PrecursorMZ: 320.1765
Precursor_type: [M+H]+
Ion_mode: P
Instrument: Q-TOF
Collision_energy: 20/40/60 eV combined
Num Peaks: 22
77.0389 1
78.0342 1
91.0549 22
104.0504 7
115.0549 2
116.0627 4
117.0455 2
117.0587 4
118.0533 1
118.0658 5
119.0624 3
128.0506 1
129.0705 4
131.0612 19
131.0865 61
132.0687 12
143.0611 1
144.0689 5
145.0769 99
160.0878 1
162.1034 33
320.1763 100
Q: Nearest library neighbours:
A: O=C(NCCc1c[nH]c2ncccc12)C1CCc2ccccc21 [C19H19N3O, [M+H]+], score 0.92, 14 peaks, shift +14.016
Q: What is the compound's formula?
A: C20H21N3O
Q: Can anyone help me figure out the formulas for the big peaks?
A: 162.1034 C9H12N3+, 145.0769 C9H9N2+, 132.0687 C8H8N2+, 131.0865 C10H11+, 131.0612 C8H7N2+, 118.0658 C8H8N+, 104.0504 C7H6N+, 91.0549 C7H7+
Q: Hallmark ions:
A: 91.0549 = benzyl/tropylium
Q: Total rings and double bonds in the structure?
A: 12
Q: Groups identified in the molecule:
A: amide, benzene ring, pyridine
Q: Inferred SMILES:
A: O=C(NCCc1c[nH]c2ncccc12)C1CCCc2ccccc21
